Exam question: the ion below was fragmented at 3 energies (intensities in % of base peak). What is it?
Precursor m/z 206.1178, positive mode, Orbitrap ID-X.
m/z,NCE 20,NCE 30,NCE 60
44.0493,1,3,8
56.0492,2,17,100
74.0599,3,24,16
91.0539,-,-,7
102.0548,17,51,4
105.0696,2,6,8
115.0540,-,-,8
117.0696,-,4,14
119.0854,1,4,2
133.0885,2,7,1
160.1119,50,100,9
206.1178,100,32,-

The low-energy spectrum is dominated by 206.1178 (C12H16NO2+), the high-energy spectrum by 56.0492 (C3H6N+).
adduct: [M+H]+
formula: C12H15NO2
smiles: CC(C(=O)O)N1CCc2ccccc2C1
